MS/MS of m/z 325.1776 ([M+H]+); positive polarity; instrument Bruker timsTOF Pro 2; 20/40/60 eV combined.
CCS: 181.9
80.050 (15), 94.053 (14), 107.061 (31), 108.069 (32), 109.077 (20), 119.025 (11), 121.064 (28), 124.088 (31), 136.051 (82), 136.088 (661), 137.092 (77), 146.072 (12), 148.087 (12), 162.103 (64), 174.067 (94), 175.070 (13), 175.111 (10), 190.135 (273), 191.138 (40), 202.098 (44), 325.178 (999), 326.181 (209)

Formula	C17H20N6O
Rdbe	11
Smiles	CCc1cc(N2CCC(n3c(=O)[nH]c4cccnc43)CC2)ncn1
